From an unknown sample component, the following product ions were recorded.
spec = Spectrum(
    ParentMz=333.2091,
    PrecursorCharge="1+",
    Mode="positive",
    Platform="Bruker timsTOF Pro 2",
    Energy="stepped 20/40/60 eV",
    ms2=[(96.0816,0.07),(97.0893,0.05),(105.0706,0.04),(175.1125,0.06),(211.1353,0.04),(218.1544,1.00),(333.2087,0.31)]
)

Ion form [M+H]+; neutral M computed as 333.2091 - 1.0073 = 332.2018.
22 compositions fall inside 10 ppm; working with C18H25FN4O (+1.8 ppm; RDBE 8).
Proposed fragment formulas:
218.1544 C14H20NO+, loss of C4H6FN3
211.1353 C10H16FN4+, loss of C8H10O
175.1125 C12H15O+, loss of C6H11FN4
97.0893 C6H11N+, loss of C12H15FN3O
96.0816 C6H10N+, loss of C12H16FN3O
Each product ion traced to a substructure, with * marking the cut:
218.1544 *CN1CCC(Oc2c(C)cccc2C)CC1
211.1353 *C1CCN(Cc2ncnn2CCF)CC1
97.0893 *CN1CCC(*)CC1
96.0816 *CN1CCC(*)CC1
Spectrum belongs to 4-(2,6-dimethylphenoxy)-1-{[1-(2-fluoroethyl)-1H-1,2,4-triazol-5-yl]methyl}piperidine (C18H25FN4O); structure given as C1CC(Oc2c(C)cccc2C)CCN1Cc1ncnn1CCF.
